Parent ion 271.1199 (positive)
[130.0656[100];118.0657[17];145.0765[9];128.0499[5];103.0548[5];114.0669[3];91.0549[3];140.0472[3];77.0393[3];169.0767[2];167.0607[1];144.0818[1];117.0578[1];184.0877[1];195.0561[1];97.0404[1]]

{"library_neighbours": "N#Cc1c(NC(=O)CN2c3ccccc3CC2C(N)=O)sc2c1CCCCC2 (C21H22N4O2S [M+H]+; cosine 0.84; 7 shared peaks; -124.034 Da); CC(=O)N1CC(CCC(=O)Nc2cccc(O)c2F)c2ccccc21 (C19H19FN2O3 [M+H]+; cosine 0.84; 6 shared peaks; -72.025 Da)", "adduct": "[M+H]+", "neutral_mass": "270.1117", "candidate_formulas": "C8H20Cl2N6 (-0.1 ppm), C14H14N4O2 (+3.5 ppm), C10H19FO7 (+4.2 ppm), C9H15ClN8 (+6.7 ppm); 23 CHNOPSFCl formulas within 10 ppm", "formula": "C14H14N4O2", "name": "2-{5-[(1H-indol-3-yl)methyl]-1,2,4-oxadiazol-3-yl}-N-methylacetamide", "smiles": "CNC(=O)Cc1noc(Cc2c[nH]c3ccccc23)n1", "instrument": "Bruker timsTOF Pro 2", "collision_energy": "40 eV", "ccs": "161.5"}
